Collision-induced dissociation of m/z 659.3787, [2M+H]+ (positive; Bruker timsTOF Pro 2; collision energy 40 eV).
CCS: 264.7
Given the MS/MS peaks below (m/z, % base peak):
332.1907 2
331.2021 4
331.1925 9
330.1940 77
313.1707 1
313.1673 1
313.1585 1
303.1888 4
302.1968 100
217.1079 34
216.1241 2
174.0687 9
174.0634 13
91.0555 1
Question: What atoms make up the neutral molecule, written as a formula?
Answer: C17H23N5O2
Question: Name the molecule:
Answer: 4-[5-(1-methyl-1H-pyrrol-3-yl)-1H-pyrazole-3-carbonyl]-3-(2-methylpropyl)piperazin-2-one
Question: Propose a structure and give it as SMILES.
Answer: CC(C)CC1C(=O)NCCN1C(=O)c1cc(-c2ccn(C)c2)[nH]n1
